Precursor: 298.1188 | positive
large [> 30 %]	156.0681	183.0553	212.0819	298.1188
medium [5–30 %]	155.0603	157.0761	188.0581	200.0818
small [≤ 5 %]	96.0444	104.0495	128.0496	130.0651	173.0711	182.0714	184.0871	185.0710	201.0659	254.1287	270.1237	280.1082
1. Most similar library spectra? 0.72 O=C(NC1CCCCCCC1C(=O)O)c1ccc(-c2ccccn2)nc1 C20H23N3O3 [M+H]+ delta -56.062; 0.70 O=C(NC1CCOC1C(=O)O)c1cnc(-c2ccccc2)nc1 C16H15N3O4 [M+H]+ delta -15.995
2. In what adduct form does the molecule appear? [M+H]+
3. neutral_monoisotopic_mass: 297.1113
4. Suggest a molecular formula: C16H15N3O3
5. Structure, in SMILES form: O=C(NCC1(C(=O)O)CC1)c1ccc(-c2ccccn2)nc1
6. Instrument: Orbitrap ID-X
7. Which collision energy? NCE 20/45/60 merged
